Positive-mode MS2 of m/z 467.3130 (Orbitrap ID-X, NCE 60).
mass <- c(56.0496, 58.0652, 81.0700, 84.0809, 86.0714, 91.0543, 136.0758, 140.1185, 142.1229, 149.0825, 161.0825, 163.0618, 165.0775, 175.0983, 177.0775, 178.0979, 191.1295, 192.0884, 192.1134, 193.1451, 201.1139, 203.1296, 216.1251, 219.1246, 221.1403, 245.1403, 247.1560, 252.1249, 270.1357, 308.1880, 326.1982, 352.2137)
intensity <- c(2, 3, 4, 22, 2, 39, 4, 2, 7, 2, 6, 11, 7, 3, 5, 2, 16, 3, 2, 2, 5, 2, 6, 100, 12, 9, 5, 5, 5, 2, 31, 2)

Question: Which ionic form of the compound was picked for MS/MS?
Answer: [M+H]+
Question: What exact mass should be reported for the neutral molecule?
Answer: 466.3056
Question: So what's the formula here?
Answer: C26H38N6O2
Question: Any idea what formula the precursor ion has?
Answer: C26H39N6O2+
Question: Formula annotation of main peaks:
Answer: 326.1982 C18H24N5O+; 219.1246 C11H15N4O+; 191.1295 C10H15N4+; 91.0543 C7H7+; 84.0809 C5H10N+
Question: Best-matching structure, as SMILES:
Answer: CC(C)CNc1nc(N2CCN(CC3CCCOC3)CC2)ncc1C(=O)NCc1ccccc1
